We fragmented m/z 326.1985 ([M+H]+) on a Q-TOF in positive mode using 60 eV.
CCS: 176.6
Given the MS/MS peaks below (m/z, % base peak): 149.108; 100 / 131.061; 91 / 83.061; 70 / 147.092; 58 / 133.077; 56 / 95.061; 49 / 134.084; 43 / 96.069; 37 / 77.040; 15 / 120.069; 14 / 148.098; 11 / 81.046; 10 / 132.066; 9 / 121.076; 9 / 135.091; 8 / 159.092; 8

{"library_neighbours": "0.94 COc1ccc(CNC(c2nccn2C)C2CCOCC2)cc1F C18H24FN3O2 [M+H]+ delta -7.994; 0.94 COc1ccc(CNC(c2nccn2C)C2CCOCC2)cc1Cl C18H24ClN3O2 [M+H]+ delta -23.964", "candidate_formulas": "C18H23N5O (+3.0 ppm), C18H31NS2 (+4.4 ppm), C13H23F4N5 (+7.0 ppm), C17H27NO5 (+7.1 ppm), C15H29F2NO2S (+7.7 ppm); 20 CHNOPSFCl formulas within 10 ppm", "formula": "C18H23N5O", "smiles": "Cn1ccnc1C(NCc1ccc2cn[nH]c2c1)C1CCOCC1"}
